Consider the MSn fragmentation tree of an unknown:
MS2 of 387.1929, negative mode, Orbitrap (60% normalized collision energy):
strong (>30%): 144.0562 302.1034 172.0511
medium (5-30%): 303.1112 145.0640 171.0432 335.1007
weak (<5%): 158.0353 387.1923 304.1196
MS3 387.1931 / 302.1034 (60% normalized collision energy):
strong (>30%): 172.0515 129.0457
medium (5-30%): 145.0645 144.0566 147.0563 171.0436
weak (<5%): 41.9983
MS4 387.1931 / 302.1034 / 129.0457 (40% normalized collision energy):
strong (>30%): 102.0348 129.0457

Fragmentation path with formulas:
C22H23N6O-, minus C5H11N gives C17H12N5O-, minus C9H7N3O gives C8H5N2-
- What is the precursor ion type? [M-H]-
- Provide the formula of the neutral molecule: C22H24N6O
- SMILES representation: CC1CCCN1Cc1nc2ccc(NC(=O)c3ccc4c(cnn4C)c3)cc2[nH]1
